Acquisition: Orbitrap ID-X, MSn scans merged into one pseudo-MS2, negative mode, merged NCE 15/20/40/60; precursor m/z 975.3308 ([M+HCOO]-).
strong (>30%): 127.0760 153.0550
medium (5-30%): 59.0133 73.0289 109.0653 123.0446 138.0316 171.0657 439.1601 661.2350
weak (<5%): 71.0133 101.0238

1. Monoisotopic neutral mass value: 930.3369
2. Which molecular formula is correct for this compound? C42H58O23
3. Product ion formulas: 661.2350 C29H41O17-, 171.0657 C8H11O4-, 138.0316 C7H6O3-, 101.0238 C4H5O3-, 73.0289 C3H5O2-, 71.0133 C3H3O2-, 59.0133 C2H3O2-
4. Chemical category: Organic oxygen compounds > Organooxygen compounds
5. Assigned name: Gymnoside III
6. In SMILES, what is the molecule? CC(=O)OCC1OC(OC(CC(=O)OCc2ccc(OC3OC(CO)C(O)C(O)C3O)cc2)(CC(C)C)C(=O)OCc2ccc(OC3OC(CO)C(O)C(O)C3O)cc2)C(O)C(O)C1O
7. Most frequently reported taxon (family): Orchidaceae
